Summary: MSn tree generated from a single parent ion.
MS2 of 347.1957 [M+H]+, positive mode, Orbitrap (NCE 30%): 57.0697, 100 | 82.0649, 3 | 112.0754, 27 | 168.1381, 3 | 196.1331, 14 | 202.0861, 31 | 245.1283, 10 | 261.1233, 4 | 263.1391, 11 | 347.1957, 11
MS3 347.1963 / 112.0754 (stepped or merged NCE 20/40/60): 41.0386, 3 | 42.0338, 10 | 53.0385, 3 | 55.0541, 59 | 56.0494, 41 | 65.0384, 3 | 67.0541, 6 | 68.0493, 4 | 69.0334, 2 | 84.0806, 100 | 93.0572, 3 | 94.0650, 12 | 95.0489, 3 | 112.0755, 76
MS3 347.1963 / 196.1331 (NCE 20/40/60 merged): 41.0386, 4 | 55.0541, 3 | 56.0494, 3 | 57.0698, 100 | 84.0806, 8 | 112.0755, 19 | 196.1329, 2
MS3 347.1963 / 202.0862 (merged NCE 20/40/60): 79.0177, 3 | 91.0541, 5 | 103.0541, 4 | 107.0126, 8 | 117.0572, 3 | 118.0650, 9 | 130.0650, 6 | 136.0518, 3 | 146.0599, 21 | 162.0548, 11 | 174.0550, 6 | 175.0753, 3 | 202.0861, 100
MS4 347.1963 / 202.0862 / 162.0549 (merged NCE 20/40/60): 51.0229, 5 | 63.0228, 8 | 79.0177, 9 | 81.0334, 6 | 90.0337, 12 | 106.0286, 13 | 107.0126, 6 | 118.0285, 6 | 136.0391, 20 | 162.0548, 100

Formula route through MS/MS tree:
C19H27N2O4+, minus C13H17NO3 gives C6H10NO+
C19H27N2O4+, minus C8H9NO2 gives C11H18NO2+
C19H27N2O4+, minus C7H15NO2 gives C12H12NO2+, minus C3H4 gives C9H8NO2+
Which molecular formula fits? C19H26N2O4
In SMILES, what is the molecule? CC(C)(C)C(=O)N1CCC(C(=O)Nc2ccc3c(c2)OCCO3)CC1
